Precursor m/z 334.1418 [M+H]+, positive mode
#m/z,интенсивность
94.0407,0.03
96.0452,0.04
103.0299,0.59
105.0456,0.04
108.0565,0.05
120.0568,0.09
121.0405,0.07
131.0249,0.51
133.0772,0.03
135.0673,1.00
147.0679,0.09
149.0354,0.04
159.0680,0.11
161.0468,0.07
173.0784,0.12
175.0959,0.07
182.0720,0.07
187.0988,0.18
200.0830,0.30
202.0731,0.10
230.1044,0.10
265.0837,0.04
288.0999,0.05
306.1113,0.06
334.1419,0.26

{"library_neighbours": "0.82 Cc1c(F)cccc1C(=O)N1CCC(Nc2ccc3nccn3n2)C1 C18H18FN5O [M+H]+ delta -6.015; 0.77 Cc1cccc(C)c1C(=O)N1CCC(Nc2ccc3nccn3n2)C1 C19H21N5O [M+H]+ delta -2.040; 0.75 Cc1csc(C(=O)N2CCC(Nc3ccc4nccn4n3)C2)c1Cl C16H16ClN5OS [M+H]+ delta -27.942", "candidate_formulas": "C17H15N7O (+2.1 ppm), C15H20N5O2P (-2.8 ppm), C11H17F2N7O3 (-4.7 ppm), C12H15F4N7 (+6.1 ppm), C18H20FNO4 (-9.3 ppm); 54 CHNOPSFCl formulas within 10 ppm", "formula": "C17H15N7O", "fragments": "230.1044 C11H12N5O+, 202.0731 C9H8N5O+, 200.0830 C11H10N3O+, 187.0988 C10H11N4+, 159.0680 C8H7N4+, 135.0673 C6H7N4+, 131.0249 C7H3N2O+, 103.0299 C6H3N2+", "groups": "amide; nitrile; pyridine; pyrrolidine; imidazole", "smiles": "N#Cc1ccc(C(=O)N2CCC(Nc3ccc4nccn4n3)C2)nc1", "instrument": "Bruker timsTOF Pro 2", "collision_energy": "40 eV", "ccs": "187.7"}
